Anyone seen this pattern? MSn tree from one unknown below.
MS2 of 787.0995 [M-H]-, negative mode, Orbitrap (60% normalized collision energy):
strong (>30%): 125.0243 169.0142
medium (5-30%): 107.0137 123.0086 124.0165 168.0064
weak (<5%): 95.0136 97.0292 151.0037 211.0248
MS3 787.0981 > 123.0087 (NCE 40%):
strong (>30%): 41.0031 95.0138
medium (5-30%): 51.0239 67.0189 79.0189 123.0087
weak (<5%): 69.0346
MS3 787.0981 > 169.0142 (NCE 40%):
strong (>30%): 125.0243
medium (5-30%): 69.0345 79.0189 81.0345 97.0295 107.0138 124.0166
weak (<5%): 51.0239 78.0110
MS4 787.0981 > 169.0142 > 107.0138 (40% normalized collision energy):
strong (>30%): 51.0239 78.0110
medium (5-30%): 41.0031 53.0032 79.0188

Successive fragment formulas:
C34H27O22- -(C28H24O19)-> C6H3O3-
C34H27O22- -(C27H22O17)-> C7H5O5- -(CH2O3)-> C6H3O2-
FORMULA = C34H28O22
CLASS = Phenylpropanoids and polyketides > Tannins
SMILES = c1c(C(=O)OC2C(O)C(OC(=O)c3cc(O)c(O)c(O)c3)OC(COC(=O)c3cc(O)c(O)c(O)c3)C2OC(=O)c2cc(O)c(O)c(O)c2)cc(O)c(O)c1O
NAME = 1,3,4,6-Tetragalloylglucose
MAIN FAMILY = Euphorbiaceae
